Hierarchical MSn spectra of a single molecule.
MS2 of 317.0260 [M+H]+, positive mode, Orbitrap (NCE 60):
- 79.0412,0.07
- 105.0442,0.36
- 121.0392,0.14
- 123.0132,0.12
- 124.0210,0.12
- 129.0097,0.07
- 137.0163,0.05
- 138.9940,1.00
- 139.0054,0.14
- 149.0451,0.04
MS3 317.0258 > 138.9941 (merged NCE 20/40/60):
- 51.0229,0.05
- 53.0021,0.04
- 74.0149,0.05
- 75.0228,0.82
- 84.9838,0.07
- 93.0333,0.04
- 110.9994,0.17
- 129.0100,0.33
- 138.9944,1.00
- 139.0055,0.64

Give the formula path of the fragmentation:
C14H10ClN4OS+ -(C7H6N4S)-> C7H4ClO+
Q: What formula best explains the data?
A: C14H9ClN4OS
Q: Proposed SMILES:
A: O=C(Nc1nnc(-c2cccnc2)s1)c1ccc(Cl)cc1
